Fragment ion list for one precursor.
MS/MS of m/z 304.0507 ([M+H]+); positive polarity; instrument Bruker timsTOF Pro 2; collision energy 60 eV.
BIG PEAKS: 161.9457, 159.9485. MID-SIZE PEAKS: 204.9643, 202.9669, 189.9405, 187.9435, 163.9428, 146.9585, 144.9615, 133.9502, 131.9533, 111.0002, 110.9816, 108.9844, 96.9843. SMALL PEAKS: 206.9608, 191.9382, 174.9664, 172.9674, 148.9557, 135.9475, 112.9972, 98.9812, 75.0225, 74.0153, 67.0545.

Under [M+H]+, neutral M equals 304.0507 - 1.0073 = 303.0434 Da.
Candidates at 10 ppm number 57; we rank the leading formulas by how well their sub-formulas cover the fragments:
C13H15Cl2NO3 +1.7 ppm, 63%
C12H15ClNO4P +2.3 ppm, 63%
C8H13F3N3O2PS +5.3 ppm, 58%
C8H14FNO8S +3.3 ppm, 55%
Candidate C13H15Cl2NO3 preferred (+1.7 ppm, RDBE 6); candidates such as C12H15ClNO4P achieve the same coverage only with more heteroatom kinds.
Which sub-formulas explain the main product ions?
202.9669 C8H5Cl2O2+, loss of C5H11NO
187.9435 C7H2Cl2O2+, loss of C6H14NO
159.9485 C6H2Cl2O+, loss of C7H14NO2
144.9615 C6H3Cl2+, loss of C7H13NO3
131.9533 C5H2Cl2+, loss of C8H14NO3
111.0002 C6H4Cl+, loss of C7H12ClNO3
108.9844 C6H2Cl+, loss of C7H14ClNO3
Interpreted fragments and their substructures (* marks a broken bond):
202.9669 *C(=O)c1cc(Cl)c(Cl)cc1OC
187.9435 *Oc1cc(Cl)c(Cl)cc1C(*)=O
159.9485 *Oc1cc(Cl)c(Cl)cc1*
144.9615 *c1cc(Cl)c(Cl)cc1*
The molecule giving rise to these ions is C(=O)(NC1CCCC1O)c1cc(Cl)c(Cl)cc1OC (C13H15Cl2NO3).
